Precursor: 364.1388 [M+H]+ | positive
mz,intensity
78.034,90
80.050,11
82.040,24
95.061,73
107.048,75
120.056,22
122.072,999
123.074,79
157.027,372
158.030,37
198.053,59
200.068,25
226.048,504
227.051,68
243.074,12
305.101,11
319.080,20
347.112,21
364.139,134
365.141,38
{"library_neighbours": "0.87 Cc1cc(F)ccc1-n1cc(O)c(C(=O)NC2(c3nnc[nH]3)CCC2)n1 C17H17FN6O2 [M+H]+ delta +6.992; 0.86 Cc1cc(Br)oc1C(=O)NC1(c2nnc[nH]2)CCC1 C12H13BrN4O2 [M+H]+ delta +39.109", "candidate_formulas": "C17H16F3N5O (+2.3 ppm), C11H19ClFN9O2 (-5.2 ppm), C16H26FNO3S2 (-6.3 ppm), C18H22ClN3O3 (-9.5 ppm); 83 CHNOPSFCl formulas within 10 ppm", "formula": "C17H16F3N5O", "fragments": "226.048 C11H7F3NO+, 198.053 C10H7F3N+, 122.072 C6H8N3+, 78.034 C5H4N+", "smiles": "Cn1c(C(=O)NC2(c3nnc[nH]3)CCC2)cc2cc(C(F)(F)F)ccc21", "instrument": "Bruker timsTOF Pro 2", "collision_energy": "20/40/60 eV combined", "ccs": "189.2"}
